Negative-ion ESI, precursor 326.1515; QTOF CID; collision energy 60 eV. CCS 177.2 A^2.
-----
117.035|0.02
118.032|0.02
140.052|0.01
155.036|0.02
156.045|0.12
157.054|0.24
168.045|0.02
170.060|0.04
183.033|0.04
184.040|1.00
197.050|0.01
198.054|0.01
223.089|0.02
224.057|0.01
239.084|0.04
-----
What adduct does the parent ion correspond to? [M-H]-. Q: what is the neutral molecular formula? C18H21N3O3. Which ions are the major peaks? 184.040 C11H6NO2-; 157.054 C10H7NO-; 156.045 C10H6NO-. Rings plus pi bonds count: 10. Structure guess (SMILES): O=C(C)N1CCN(C(=O)c2c[nH]cc2-c2ccccc2OC)CC1.
